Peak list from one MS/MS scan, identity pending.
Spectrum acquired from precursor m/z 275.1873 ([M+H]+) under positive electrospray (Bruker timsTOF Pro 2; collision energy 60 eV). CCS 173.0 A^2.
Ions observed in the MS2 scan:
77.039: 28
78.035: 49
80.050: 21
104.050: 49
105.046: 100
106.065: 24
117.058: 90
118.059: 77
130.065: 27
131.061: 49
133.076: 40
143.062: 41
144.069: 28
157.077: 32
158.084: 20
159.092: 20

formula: C15H22N4O
groups: amide; secondary amine; aniline nitrogen; pyridine; piperidine
name: 4-{4-[(cyclopropylmethyl)amino]piperidin-1-yl}pyridine-2-carboxamide
smiles: c1(N2CCC(NCC3CC3)CC2)ccnc(C(N)=O)c1
